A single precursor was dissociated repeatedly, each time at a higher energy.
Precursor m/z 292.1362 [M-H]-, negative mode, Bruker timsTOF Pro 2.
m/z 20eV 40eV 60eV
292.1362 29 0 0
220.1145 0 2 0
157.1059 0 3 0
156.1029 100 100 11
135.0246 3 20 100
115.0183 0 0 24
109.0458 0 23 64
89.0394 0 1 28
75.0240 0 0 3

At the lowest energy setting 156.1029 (C8H14NO2-) is the base peak; at the highest, 135.0246 (C8H4FO-) is.
What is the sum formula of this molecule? C16H20FNO3. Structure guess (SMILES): O=C(O)CCC1CCN(C(=O)Cc2cccc(F)c2)CC1.
